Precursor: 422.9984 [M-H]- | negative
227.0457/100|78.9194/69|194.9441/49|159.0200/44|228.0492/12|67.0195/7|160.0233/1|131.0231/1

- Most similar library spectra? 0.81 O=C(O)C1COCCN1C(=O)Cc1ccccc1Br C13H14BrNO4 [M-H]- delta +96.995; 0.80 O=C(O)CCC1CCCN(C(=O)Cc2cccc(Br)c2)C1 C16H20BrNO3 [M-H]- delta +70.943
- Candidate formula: C20H13BrN2O4
- Which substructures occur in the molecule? amide; benzene ring; furan; aryl bromide
- Deduced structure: c1cc(Br)c2oc(C(=O)Nc3cccc(NC(=O)c4ccco4)c3)cc2c1
- Which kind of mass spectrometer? Bruker timsTOF Pro 2
- Which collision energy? 40 eV
- Collision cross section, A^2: 200.3
